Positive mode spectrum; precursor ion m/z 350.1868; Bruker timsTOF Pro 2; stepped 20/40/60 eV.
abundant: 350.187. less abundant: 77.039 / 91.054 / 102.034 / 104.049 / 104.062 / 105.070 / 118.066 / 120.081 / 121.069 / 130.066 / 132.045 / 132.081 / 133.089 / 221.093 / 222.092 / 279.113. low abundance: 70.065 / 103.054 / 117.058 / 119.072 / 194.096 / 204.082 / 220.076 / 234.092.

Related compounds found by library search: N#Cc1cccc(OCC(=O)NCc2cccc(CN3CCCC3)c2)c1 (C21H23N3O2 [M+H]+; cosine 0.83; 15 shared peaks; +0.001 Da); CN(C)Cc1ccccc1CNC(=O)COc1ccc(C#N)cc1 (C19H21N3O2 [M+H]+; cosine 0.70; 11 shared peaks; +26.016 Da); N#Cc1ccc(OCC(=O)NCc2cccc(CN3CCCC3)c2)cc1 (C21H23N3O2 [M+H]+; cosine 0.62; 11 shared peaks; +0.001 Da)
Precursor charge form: [M+H]+
Assigned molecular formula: C21H23N3O2
Which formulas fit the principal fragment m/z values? 279.113 C17H15N2O2+; 222.092 C15H12NO+; 132.081 C9H10N+; 132.045 C8H6NO+; 130.066 C9H8N+; 120.081 C8H10N+; 105.070 C8H9+; 104.062 C8H8+
Structure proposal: c1ccc(CNC(=O)COc2ccccc2C#N)cc1CN1CCCC1
